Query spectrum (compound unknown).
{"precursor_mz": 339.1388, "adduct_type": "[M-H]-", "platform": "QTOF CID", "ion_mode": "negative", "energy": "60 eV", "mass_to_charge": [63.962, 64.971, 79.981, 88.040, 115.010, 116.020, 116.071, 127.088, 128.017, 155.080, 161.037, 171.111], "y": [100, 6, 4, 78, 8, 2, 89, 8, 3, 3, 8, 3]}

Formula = C16H24N2O4S
Smiles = COCC(=O)N1CCC(NS(=O)(=O)Cc2ccccc2C)CC1
